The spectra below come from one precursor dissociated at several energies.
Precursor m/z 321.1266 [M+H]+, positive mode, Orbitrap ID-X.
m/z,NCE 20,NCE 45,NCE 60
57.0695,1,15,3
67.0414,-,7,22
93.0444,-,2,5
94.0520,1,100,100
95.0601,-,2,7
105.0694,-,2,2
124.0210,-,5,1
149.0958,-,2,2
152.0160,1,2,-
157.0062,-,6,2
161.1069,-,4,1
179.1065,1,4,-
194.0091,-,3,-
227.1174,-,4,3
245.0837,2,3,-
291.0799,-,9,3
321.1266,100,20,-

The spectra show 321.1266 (C16H21N2O3S+) as the strongest signal at low energy, with 94.0520 (C5H6N2+) taking its place at high energy.
Question: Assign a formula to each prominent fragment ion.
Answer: 94.0520 C5H6N2+, 57.0695 C4H9+
Question: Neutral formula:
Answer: C16H20N2O3S
Question: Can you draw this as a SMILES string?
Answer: COc1ccc(C(C)(C)C)cc1S(=O)(=O)Nc1cccnc1
